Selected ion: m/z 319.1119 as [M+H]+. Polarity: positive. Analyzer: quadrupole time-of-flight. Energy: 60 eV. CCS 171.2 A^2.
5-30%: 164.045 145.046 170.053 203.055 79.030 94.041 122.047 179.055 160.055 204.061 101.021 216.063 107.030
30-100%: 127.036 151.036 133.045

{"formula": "C14H12F2N6O", "smiles": "OC1CC(c2cc(F)ccc2F)N(c2ccc3nnnn3n2)C1"}
